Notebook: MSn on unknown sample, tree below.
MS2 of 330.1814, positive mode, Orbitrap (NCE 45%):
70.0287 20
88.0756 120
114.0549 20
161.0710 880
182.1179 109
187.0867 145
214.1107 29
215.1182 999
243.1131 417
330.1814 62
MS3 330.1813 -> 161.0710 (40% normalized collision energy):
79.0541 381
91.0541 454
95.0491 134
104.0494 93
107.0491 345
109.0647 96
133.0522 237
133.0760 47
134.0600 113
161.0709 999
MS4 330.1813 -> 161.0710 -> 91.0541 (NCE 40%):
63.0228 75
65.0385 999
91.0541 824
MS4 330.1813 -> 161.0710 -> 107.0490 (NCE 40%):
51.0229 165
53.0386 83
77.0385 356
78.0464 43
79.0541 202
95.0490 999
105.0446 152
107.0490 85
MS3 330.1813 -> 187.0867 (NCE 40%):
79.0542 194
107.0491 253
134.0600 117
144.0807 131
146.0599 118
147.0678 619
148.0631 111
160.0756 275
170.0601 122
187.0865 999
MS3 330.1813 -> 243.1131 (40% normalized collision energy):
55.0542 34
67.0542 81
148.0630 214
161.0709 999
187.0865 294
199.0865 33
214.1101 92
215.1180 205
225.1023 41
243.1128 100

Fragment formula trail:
C18H24N3O3+ -(C9H15NO2)-> C9H9N2O+ -(C2H2N2)-> C7H7O+
C18H24N3O3+ -(C7H13NO2)-> C11H11N2O+
C18H24N3O3+ -(C4H9NO)-> C14H15N2O2+
Which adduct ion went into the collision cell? [M+H]+. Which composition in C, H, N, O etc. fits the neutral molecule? C18H23N3O3. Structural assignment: c1(C)ccc2oc(N3CCC(C(=O)N4CCOCC4)CC3)nc2c1.
